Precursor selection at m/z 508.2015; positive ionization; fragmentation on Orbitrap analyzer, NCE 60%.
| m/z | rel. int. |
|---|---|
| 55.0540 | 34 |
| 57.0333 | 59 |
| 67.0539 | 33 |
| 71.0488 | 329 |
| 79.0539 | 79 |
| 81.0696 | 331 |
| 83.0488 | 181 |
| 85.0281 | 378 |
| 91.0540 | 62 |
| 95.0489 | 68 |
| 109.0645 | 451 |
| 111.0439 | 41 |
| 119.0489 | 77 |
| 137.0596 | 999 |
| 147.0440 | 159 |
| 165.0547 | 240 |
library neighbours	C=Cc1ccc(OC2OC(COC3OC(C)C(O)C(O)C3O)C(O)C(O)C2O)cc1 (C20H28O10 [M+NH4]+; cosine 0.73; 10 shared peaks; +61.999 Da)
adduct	[M+NH4]+
candidate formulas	C18H25ClF6N6O (-1.2 ppm), C17H29ClF6N2O5 (+1.5 ppm), C21H30O13 (-2.0 ppm); 190 CHNOPSFCl formulas within 5 ppm
formula	C21H30O13
